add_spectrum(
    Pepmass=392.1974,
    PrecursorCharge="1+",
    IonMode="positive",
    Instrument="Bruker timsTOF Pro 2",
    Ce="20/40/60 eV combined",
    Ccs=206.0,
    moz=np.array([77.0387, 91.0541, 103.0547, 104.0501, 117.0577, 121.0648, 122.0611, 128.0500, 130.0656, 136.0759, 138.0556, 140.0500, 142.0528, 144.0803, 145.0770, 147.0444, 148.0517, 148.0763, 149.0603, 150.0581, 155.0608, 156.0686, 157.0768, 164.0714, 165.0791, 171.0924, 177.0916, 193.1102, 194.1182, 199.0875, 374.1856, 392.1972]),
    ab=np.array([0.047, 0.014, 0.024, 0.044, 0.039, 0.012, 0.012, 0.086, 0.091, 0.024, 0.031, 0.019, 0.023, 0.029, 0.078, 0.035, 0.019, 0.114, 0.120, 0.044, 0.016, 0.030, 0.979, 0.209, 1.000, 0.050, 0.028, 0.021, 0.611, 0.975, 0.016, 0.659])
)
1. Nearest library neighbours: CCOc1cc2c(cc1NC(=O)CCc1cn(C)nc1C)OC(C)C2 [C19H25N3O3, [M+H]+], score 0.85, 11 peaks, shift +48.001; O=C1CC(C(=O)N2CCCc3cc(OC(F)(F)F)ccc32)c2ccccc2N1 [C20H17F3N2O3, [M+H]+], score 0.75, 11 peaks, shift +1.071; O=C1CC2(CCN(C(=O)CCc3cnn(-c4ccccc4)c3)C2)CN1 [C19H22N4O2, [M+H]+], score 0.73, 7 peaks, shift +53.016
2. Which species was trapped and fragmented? [M+H]+
3. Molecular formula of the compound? C23H25N3O3
4. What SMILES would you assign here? CCOc1cc2c(cc1NC(=O)CCc1cnn(-c3ccccc3)c1)OC(C)C2
